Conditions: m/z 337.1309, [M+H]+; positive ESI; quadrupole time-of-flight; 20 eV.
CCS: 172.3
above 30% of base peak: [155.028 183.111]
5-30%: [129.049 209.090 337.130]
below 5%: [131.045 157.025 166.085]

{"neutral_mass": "336.1232", "precursor_ion": "C13H20F3N4OS+", "fragments": "209.090 C8H12F3N2O+; 183.111 C7H14F3N2+; 166.085 C7H11F3N+", "formula": "C13H19F3N4OS", "rdbe": "5", "groups": "tertiary amine, urea, pyrrolidine, thiazole, trifluoromethyl", "smiles": "s1c(CC)cnc1NC(=O)NCC1CCN(CC(F)(F)F)C1"}
